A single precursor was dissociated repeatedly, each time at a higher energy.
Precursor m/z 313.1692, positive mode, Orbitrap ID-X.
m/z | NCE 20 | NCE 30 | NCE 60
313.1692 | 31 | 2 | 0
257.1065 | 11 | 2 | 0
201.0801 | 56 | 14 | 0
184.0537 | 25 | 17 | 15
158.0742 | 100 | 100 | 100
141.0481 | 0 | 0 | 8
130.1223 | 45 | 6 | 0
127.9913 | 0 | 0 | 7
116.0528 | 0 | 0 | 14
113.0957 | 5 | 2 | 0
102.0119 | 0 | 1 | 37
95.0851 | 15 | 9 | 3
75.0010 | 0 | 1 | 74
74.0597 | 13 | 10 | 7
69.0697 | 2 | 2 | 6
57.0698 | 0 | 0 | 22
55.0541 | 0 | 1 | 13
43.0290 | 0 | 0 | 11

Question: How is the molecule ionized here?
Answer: [M+H]+
Question: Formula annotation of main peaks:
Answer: 257.1065 C10H17N4O2S+, 201.0801 C7H13N4OS+, 184.0537 C7H10N3OS+, 158.0742 C6H12N3S+, 130.1223 C7H16NO+, 102.0119 C2H4N3S+, 95.0851 C7H11+, 74.0597 C3H8NO+
Question: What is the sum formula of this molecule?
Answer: C14H24N4O2S
Question: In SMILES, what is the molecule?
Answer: CC1(C)CC(NC(=O)Nc2nnc(C(C)(C)C)s2)CCO1
